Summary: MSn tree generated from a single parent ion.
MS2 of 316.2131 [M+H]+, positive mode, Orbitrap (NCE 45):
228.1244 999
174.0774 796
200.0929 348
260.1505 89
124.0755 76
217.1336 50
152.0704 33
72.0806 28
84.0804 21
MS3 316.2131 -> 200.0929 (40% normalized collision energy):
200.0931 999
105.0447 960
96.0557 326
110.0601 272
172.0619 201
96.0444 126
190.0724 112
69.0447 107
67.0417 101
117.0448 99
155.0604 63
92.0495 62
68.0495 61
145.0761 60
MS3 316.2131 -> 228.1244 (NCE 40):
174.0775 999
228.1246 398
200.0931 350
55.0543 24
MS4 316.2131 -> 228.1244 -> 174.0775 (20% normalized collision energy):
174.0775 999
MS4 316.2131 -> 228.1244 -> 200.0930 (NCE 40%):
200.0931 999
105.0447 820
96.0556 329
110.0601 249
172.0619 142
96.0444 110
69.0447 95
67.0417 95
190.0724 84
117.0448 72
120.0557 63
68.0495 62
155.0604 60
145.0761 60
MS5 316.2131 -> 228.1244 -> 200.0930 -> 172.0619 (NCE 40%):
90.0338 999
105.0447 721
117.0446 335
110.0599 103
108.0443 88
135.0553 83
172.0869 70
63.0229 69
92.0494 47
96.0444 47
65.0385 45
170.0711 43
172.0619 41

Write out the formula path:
C17H26N5O+ -(C7H16O)-> C10H10N5+
C17H26N5O+ -(C5H12O)-> C12H14N5+ -(C4H6)-> C8H8N5+
C17H26N5O+ -(C5H12O)-> C12H14N5+ -(C2H4)-> C10H10N5+ -(C2H4)-> C8H6N5+
{"formula": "C17H25N5O", "smiles": "COC1CCN(c2nnc(-c3ccccn3)n2CC(C)C)CC1"}
